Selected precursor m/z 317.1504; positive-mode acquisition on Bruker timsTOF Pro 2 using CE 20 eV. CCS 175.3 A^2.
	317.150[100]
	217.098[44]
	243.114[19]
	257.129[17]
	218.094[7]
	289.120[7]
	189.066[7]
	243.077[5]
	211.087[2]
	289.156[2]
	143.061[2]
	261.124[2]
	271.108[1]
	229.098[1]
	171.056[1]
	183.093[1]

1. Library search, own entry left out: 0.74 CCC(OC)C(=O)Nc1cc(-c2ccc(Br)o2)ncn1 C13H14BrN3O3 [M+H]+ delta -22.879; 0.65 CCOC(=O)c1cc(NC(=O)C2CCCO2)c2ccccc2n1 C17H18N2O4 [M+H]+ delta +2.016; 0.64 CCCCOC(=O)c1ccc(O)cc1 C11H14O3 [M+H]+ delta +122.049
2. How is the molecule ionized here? [M+H]+
3. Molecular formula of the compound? C17H20N2O4
4. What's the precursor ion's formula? C17H21N2O4+
5. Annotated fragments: 257.129 C15H17N2O2+; 243.114 C14H15N2O2+; 217.098 C12H13N2O2+
6. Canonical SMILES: CCOC(=O)c1cc(NC(=O)C(CC)OC)c2ccccc2n1
